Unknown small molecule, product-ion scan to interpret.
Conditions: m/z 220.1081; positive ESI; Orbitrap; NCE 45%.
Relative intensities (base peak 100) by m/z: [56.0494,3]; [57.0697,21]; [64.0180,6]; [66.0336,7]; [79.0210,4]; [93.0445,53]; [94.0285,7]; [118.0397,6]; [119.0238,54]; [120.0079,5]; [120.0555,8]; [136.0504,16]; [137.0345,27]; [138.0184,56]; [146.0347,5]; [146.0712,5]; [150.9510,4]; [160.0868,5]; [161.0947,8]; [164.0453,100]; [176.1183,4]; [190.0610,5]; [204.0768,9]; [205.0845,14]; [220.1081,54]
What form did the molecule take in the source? [M+H]+
Formula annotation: C11H13N3O2
Resolved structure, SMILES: CC(C)(C)c1nnc2ccc(C(=O)O)cn12
